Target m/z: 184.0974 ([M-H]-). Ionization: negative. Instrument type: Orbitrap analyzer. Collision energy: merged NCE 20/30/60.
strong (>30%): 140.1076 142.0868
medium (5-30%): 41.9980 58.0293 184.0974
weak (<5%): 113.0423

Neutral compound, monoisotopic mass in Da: 185.1052
Which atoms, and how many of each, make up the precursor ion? C9H14NO3-
Give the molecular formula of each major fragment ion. 142.0868 C7H12NO2-; 140.1076 C8H14NO-; 58.0293 C2H4NO-; 41.9980 CNO-
Determine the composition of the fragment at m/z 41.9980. CNO-
What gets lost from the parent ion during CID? C2H2O (ketene) to 142.0868, CO2 (carbon dioxide) to 140.1076
Which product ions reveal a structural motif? 41.9980 = cyanate
What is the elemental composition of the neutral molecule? C9H15NO3
Sum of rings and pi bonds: 3
Which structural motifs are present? carboxylic acid; amide; piperidine
Annotation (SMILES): CC(=O)N1CCCCC1CC(=O)O
Proper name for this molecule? 1-Acetyl-2-piperidineacetic Acid
